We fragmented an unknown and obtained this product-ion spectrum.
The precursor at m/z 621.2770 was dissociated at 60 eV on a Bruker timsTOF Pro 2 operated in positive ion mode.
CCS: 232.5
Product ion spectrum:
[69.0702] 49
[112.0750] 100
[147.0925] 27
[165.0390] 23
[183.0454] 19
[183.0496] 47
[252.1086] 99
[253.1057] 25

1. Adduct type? [2M+H]+
2. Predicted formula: C15H22N2O3S
3. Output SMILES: CC(C)c1ccc(S(=O)(=O)NC2(CC(N)=O)CCC2)cc1
